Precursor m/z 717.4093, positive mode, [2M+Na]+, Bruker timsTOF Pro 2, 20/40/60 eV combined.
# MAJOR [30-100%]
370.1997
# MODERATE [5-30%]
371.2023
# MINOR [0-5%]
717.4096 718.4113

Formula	C20H29NO4
Fragments	370.1997 C20H29NNaO4+
